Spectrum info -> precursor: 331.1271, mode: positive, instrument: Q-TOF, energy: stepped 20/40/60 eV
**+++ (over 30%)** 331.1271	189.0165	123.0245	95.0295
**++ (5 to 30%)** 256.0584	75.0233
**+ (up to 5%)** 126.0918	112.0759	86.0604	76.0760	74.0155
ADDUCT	[M+H]+
NEUTRAL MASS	330.1191
PRECURSOR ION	C15H18F3N2O3+
FRAGMENTS	189.0165 C8H4F3O2+, 123.0245 C7H4FO+, 75.0233 C6H3+
FORMULA	C15H17F3N2O3
RDBE	7
GROUPS	amide, tertiary amine, benzene ring, morpholine, pyrrolidine, trifluoromethyl
SMILES	CN1CCOC2CN(C(=O)c3ccccc3OC(F)(F)F)CC21
